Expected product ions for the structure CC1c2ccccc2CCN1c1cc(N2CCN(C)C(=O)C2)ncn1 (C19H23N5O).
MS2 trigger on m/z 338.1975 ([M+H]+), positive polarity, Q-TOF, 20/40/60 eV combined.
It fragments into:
INTENSE, over 30%: [338.1984 [C19H24N5O+]]
MODERATE, 5 to 30%: [91.0545 [C7H7+] 267.1605 [C16H19N4+] 131.0859 [C10H11+] 220.1198 [C10H14N5O+] 253.1455 [C15H17N4+] 149.0827 [C7H9N4+] 116.0624 [C9H8+]]
FAINT, up to 5%: [129.0701 [C10H9+] 310.2023 [C18H24N5+] 136.0854 [C7H10N3+] 115.0545 [C9H7+] 135.0668 [C6H7N4+] 208.1195 [C9H14N5O+] 137.0830 [C6H9N4+] 163.0980 [C8H11N4+]]
CCS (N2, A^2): 189.0
